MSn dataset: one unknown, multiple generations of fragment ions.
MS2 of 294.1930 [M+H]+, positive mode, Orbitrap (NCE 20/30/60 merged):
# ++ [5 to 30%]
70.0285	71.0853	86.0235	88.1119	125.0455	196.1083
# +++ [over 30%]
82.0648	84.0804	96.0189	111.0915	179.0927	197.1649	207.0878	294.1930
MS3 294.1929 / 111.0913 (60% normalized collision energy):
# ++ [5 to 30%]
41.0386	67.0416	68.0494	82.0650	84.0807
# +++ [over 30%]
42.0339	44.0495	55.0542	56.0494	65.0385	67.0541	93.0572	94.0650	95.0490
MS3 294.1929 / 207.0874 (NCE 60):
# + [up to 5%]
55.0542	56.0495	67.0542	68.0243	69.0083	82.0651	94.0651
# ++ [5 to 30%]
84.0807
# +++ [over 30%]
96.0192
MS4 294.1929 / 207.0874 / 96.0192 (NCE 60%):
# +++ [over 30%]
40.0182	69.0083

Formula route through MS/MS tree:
C14H24N5O2+, minus C8H13N3O2 gives C6H11N2+
C14H24N5O2+, minus C5H13N gives C9H11N4O2+, minus C6H9NO gives C3H2N3O+
1. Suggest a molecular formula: C14H23N5O2
2. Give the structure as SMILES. C1(C(=O)NC(C)C(C)C)CCN(C(=O)c2cn[nH]n2)CC1
